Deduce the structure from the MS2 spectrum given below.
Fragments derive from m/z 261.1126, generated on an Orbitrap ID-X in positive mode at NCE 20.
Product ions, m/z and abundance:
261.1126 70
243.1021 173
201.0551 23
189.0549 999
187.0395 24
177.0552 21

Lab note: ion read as [M+H-H2O]+, so M = 261.1126 + 17.0033 = 278.1159 Da.
Tolerance 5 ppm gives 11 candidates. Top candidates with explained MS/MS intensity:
C15H18O5 +1.7 ppm, 100%
C12H19FO6 -2.4 ppm, 0%
C13H20F2O2S +2.4 ppm, 100%
C10H19ClN4O3 +4.7 ppm, 5%
Parsimony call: C15H18O5 (+1.7 ppm, RDBE 7) beats C13H20F2O2S, which covers the fragments equally but needs more heteroatom kinds.
With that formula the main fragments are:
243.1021 C15H15O3+, loss of water (H2O)
189.0549 C11H9O3+, loss of C4H8O
Rough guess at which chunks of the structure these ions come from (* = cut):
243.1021 *C(Cc1c(OC)ccc2ccc(=O)oc12)C(*)(C)C
189.0549 *Cc1c(OC)ccc2ccc(=O)oc12
Annotated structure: Meranzin (C15H18O5), COc1ccc2ccc(=O)oc2c1CC(O)C(C)(C)O
Which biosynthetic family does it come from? Shikimates and Phenylpropanoids; Coumarins; Simple coumarins
